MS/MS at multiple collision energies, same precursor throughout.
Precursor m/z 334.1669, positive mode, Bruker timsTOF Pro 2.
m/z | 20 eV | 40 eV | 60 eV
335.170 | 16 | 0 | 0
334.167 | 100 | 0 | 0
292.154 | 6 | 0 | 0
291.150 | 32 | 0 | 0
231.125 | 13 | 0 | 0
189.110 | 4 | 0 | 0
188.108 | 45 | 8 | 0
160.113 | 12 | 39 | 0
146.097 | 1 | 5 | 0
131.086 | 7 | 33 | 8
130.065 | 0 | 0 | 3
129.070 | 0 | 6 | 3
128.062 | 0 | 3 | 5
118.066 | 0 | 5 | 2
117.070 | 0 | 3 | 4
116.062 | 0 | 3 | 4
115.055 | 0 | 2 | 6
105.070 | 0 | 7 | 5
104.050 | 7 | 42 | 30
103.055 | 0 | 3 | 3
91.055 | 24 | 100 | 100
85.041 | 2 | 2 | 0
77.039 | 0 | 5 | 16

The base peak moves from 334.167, C19H20N5O+, at the lowest energy to 91.055, C7H7+, at the highest.
Adduct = [M+H]+
Formula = C19H19N5O
Smiles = CC1(c2ccccc2)CN(C(=O)Cn2nnnc2-c2ccccc2)C1
